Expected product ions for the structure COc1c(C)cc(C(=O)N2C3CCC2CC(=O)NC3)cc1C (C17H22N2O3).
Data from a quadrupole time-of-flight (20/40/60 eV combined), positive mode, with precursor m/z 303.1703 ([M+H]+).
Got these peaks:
{"mz": [163.076, 105.070, 79.054, 77.039, 91.054, 103.054, 303.169, 123.092, 120.057],
 "I": [1.00, 0.22, 0.09, 0.07, 0.07, 0.06, 0.04, 0.04, 0.03],
 "annotation": ["C10H11O2+", "C8H9+", "C6H7+", "C6H5+", "C7H7+", "C8H7+", "C17H23N2O3+", "C7H11N2+", "C8H8O+"]}
CCS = 174.7
